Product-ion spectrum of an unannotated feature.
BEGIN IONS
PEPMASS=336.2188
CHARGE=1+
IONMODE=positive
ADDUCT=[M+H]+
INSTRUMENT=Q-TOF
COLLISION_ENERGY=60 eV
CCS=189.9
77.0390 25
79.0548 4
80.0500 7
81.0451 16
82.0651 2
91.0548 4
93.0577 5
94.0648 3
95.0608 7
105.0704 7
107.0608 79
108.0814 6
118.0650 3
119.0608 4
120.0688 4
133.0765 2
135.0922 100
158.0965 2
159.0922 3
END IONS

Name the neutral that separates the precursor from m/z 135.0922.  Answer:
C12H15N3
What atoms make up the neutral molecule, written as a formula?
C20H25N5
Which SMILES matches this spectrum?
Cc1ccc(C)c(-n2ncc(NC(C)c3cc4n(n3)CCC4)c2C)c1
